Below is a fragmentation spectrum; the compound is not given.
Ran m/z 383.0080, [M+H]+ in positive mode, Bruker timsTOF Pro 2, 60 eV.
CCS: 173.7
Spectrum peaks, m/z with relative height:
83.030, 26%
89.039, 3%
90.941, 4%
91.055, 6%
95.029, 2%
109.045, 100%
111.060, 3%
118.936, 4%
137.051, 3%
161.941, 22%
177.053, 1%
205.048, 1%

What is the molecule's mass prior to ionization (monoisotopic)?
382.0002
Determine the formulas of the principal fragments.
161.941 C4HClNO2S+; 118.936 C3ClOS+; 91.055 C7H7+
Formula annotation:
C13H10ClF3N2O4S
Detected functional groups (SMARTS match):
amide, methoxy, benzene ring, trifluoromethyl, aryl chloride
Q: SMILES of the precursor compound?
O(C)c1cccc(OC(F)(F)F)c1CNC(=O)c1snc(O)c1Cl
